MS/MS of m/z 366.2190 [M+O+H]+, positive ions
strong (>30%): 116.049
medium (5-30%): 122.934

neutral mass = 349.2154
formula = C22H27N3O
fragments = 116.049 C8H6N+
smiles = C(#N)c1cccc(CNCc2ccccc2CN2CC(C)OC(C)C2)c1
instrument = Bruker timsTOF Pro 2
collision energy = 60 eV
ccs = 187.9
